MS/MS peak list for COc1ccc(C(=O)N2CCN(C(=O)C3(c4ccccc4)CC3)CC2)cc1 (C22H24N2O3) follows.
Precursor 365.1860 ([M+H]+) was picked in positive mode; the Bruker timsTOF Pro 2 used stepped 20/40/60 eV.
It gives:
135.045 999
117.071 365
115.055 159
91.055 60
77.039 59
107.050 55
365.187 51
145.065 33
92.026 30
Collision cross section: 191.3
